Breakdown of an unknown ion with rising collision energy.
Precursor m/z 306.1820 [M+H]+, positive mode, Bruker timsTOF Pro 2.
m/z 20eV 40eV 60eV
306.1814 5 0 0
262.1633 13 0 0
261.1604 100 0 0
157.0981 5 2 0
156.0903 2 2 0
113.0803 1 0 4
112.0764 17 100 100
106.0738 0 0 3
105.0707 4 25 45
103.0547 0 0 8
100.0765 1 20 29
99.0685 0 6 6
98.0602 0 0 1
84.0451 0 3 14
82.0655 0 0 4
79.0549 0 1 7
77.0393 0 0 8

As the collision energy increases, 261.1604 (C15H21N2O2+) gives way to 112.0764 (C6H10NO+) as the dominant ion.
{"formula": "C16H23N3O3", "smiles": "Cc1ccc(CNC(=O)CN2CCOC(C)C2C(N)=O)cc1"}
